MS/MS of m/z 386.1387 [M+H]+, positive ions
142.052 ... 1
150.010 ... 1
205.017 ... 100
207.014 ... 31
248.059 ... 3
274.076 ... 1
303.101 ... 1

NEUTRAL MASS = 385.1306
FORMULA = C19H20ClN5O2
SMILES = Clc1cccc(-n2cc(C(=O)N3CCN(Cc4cc(C)on4)CC3)cn2)c1
NAME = 1-[1-(3-chlorophenyl)-1H-pyrazole-4-carbonyl]-4-[(5-methyl-1,2-oxazol-3-yl)methyl]piperazine
INSTRUMENT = Bruker timsTOF Pro 2
COLLISION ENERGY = 40 eV
CCS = 204.1
